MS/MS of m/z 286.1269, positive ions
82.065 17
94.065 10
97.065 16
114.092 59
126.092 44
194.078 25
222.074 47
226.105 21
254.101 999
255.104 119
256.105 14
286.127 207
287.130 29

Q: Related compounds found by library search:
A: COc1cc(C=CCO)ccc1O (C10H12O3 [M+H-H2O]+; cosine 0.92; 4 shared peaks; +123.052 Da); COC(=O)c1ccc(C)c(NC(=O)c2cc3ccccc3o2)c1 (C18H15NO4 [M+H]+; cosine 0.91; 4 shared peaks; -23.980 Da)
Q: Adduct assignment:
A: [M+H]+
Q: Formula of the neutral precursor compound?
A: C11H18F3NO4
Q: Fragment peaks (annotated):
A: 254.101 C10H15F3NO3+, 222.074 C9H11F3NO2+, 126.092 C7H12NO+, 114.092 C6H12NO+
Q: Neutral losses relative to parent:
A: CH4O (methanol) to 254.101
Q: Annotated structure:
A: FC(F)(F)COCC(=O)N1CC(OC)CC1COC
Q: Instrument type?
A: Bruker timsTOF Pro 2
Q: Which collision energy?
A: 20 eV
Q: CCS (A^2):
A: 153.7
